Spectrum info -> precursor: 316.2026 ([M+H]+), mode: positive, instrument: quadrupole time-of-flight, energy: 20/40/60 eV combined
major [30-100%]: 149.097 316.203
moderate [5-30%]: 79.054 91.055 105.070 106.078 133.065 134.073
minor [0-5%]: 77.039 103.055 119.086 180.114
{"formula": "C18H25N3O2", "fragments": "149.097 C10H13O+; 134.073 C7H8N3+; 133.065 C9H9O+; 106.078 C8H10+; 105.070 C8H9+; 103.055 C8H7+; 91.055 C7H7+; 77.039 C6H5+", "diagnostic_ions": "91.055 = benzyl/tropylium; 77.039 = phenyl", "smiles": "COCc1nc(C)cc(N(C)Cc2cc(C)c(OC)c(C)c2)n1"}
